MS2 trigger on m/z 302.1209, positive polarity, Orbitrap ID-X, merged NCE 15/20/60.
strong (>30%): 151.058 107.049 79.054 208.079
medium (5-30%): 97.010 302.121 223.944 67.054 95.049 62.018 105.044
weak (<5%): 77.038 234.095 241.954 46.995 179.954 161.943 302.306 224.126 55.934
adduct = [M+H-H2O]+
formula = C17H21NO3S
groups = amide; alcohol; furan; thiophene
smiles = O=C(NCCC(O)c1ccco1)C1(c2cccs2)CCCC1
